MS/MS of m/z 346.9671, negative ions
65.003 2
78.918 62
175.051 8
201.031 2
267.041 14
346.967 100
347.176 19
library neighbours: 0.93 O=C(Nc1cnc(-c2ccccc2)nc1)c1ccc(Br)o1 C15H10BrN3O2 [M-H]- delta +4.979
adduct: [M-H]-
formula: C14H9BrN2O4
diagnostic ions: 78.918 = bromide
rdbe: 11
smiles: CN1C(=O)c2ccc(NC(=O)c3ccc(Br)o3)cc2C1=O
instrument: Orbitrap ID-X
collision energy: 20% (normalized)
